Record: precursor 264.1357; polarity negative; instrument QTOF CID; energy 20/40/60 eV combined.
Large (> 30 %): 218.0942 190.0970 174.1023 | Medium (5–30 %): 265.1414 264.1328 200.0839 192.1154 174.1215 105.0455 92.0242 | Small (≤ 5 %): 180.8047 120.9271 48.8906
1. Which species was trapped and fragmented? [M-H]-
2. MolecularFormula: C13H19N3O3
3. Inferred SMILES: CCOC(=O)C1(NC(=O)c2cc[nH]n2)CCCCC1
